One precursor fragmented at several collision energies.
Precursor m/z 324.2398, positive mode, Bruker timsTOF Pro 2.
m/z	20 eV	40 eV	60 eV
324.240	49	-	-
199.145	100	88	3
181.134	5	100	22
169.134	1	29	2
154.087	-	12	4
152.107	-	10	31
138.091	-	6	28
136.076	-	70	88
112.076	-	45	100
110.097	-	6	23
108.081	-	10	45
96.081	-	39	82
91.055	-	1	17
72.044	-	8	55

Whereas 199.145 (C10H19N2O2+) is the most intense fragment under gentle conditions, 112.076 (C6H10NO+) prevails under harsh ones.
Adduct	[M+H]+
Fragments	199.145 C10H19N2O2+; 181.134 C10H17N2O+; 169.134 C9H17N2O+; 154.087 C8H12NO2+; 152.107 C9H14NO+; 138.091 C8H12NO+; 136.076 C8H10NO+; 112.076 C6H10NO+
Formula	C16H29N5O2
Name	2-{3-hydroxy-1-[(5-methyl-4-propyl-4H-1,2,4-triazol-3-yl)methyl]piperidin-3-yl}-N,N-dimethylacetamide
Smiles	CCCn1c(C)nnc1CN1CCCC(O)(CC(=O)N(C)C)C1
